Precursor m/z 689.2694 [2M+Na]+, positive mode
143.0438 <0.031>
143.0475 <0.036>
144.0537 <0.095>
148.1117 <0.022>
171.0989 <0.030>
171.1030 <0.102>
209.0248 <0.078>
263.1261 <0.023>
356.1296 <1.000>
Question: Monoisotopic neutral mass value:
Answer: 333.1399
Question: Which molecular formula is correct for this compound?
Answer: C18H23NO3S
Question: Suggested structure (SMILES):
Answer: COc1ccc(C)cc1S(=O)(=O)Nc1c(CC)cccc1CC
Question: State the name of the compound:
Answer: N-(2,6-diethylphenyl)-2-methoxy-5-methylbenzene-1-sulfonamide
Question: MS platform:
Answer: Bruker timsTOF Pro 2
Question: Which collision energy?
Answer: 60 eV
Question: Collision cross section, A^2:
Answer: 252.4
